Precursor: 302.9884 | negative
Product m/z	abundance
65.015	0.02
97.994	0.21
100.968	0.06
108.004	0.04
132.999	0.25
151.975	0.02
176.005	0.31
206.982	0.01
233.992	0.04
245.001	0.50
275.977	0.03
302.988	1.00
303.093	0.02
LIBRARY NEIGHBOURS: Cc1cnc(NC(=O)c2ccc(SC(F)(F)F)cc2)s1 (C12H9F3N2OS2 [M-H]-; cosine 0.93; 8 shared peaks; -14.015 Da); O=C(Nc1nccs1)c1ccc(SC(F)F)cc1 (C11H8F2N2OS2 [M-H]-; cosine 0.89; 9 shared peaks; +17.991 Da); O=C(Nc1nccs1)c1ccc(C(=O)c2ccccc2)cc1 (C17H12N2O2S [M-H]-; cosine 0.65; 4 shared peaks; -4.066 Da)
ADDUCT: [M-H]-
FORMULA: C11H7F3N2OS2
PRECURSOR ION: C11H6F3N2OS2-
FRAGMENTS: 233.992 C10H6N2OS2-, 132.999 C7H3NS-, 108.004 C6H4S-, 100.968 CF3S-, 97.994 C3H2N2S-
RDBE: 8
SMILES: O=C(Nc1nccs1)c1ccc(SC(F)(F)F)cc1
NAME: N-(1,3-thiazol-2-yl)-4-[(trifluoromethyl)sulfanyl]benzamide
INSTRUMENT: Bruker timsTOF Pro 2
COLLISION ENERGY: stepped 20/40/60 eV
CCS: 160.1
